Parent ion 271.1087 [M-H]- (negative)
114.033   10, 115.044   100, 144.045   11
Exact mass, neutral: 272.1161. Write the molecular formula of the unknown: C15H16N2O3. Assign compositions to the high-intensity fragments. 144.045 C9H6NO-, 115.044 C8H5N-, 114.033 C8H4N-. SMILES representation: CC1(C(=O)O)CCN(C(=O)c2ccc3[nH]ccc3c2)C1. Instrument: Bruker timsTOF Pro 2. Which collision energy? 60 eV. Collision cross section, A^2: 183.8.
